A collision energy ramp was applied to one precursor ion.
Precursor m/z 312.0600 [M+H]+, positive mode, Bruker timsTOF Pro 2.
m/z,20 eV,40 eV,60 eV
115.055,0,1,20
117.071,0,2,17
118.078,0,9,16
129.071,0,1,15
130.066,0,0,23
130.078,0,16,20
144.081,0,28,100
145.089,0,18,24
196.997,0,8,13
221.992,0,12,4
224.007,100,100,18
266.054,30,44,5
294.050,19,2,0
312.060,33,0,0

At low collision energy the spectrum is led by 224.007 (C10H11BrN+); at high energy, 144.081 (C10H10N+) takes over.
- Major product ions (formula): 294.050 C14H17BrNO+; 266.054 C13H17BrN+; 224.007 C10H11BrN+; 221.992 C10H9BrN+; 196.997 C9H10Br+; 145.089 C10H11N+; 144.081 C10H10N+; 130.078 C10H10+
- Elemental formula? C14H18BrNO2
- 2D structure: Cc1cc(Br)c2c(c1)CN(C(=O)C(C)(C)O)CC2
